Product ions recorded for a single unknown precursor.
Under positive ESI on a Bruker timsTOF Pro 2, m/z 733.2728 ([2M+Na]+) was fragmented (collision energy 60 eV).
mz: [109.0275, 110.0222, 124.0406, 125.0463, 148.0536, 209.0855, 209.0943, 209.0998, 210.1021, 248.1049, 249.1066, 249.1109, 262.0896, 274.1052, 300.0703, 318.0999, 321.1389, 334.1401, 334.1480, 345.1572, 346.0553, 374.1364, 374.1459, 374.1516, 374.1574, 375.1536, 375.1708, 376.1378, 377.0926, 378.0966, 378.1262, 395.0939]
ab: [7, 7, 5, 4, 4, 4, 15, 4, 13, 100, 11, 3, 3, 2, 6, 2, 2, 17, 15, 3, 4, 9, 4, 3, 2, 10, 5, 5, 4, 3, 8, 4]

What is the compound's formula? C20H21NO5. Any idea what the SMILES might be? O=C(NCc1ccc(-c2ccc3c(c2)CCO3)cc1)C(C)(OC)C(=O)O.
